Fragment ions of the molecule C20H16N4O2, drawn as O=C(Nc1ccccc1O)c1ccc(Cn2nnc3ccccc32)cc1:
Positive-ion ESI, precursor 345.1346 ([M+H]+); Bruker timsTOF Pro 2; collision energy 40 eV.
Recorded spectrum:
208.077[999]|118.042[894]|90.047[269]|108.045[145]|198.092[82]|89.039[65]|120.046[61]|207.069[43]
